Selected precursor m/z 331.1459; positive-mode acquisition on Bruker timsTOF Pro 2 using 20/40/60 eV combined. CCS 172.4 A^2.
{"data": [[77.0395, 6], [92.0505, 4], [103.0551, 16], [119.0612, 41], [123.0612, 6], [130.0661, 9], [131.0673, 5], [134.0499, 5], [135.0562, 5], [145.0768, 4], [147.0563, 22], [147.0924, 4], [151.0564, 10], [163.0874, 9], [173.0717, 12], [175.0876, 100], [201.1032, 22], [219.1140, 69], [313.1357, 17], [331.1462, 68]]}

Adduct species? [M+H]+
Monoisotopic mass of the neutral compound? 330.1380
State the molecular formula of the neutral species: C18H19FN2O3
Give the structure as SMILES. CCn1c(=O)n(CC(O)COc2ccccc2F)c2ccccc21
